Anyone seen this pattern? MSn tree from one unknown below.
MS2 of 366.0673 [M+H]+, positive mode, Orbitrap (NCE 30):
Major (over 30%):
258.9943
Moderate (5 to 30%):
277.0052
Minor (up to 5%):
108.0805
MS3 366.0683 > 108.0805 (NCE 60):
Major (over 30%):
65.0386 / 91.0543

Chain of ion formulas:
C16H17ClN3O3S+ -(C9H7ClN2O3S)-> C7H10N+
formula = C16H16ClN3O3S
name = BIDD:GT0410
smiles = Cc1ccccc1N1C(=O)c2cc(S(N)(=O)=O)c(Cl)cc2NC1C
